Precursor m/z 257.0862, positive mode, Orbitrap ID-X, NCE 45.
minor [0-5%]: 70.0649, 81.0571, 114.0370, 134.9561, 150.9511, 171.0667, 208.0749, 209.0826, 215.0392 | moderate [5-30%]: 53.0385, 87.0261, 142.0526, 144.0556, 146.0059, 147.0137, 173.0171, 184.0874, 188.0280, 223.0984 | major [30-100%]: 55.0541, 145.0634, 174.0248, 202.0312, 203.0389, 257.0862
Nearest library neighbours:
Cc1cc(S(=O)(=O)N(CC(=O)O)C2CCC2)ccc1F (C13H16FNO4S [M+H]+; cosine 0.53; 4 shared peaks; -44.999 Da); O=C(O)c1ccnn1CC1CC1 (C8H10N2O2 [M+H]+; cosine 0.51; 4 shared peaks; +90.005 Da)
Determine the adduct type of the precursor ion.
[M+H]+
State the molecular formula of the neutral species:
C13H12N4S
Assign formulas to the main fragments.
203.0389 C9H7N4S+, 202.0312 C9H6N4S+, 55.0541 C4H7+
Single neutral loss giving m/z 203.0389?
C4H6
Assigned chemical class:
Indoles
Q: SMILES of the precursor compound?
c1cccc2[nH]c3nc(SCC(=C)C)nnc3c12
Any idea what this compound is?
Rbin-1
